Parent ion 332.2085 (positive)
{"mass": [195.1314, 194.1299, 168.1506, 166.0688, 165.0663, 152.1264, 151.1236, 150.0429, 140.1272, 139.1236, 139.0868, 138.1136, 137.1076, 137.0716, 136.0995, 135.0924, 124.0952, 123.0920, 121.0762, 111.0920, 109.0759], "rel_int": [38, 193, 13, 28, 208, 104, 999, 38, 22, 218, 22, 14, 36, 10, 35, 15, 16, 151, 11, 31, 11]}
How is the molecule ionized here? [M+H]+. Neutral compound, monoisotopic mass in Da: 331.2008. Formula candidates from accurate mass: C17H25N5O2 (+1.2 ppm), C14H29ClF3N3 (+3.1 ppm), C12H25F4N5O (+5.1 ppm), C16H29NO6 (+5.2 ppm); 17 CHNOPSFCl formulas within 10 ppm. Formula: C17H25N5O2. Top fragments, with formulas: 194.1299 C10H16N3O+; 165.0663 C8H9N2O2+; 151.1236 C9H15N2+; 139.1236 C8H15N2+; 123.0920 C7H11N2+. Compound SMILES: c1(CC)nn(C)c(CC)c1CNC(=O)Nc1ccc(OC)nc1C. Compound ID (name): 3-[(3,5-diethyl-1-methyl-1H-pyrazol-4-yl)methyl]-1-(6-methoxy-2-methylpyridin-3-yl)urea. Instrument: Bruker timsTOF Pro 2. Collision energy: 40 eV. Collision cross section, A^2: 186.3.
